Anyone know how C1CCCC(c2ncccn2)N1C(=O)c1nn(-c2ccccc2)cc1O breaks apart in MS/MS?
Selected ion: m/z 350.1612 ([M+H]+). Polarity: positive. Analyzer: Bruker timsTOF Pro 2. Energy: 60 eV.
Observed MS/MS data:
> '77.039','0.37'
> '81.045','1.00'
> '84.081','0.89'
> '95.061','0.03'
> '96.081','0.04'
> '104.050','0.36'
> '119.061','0.03'
> '121.077','0.02'
> '122.072','0.06'
> '131.061','0.02'
> '132.045','0.10'
> '134.072','0.02'
> '137.107','0.02'
> '147.093','0.05'
> '164.119','0.46'
> '187.051','0.43'
CCS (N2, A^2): 183.6
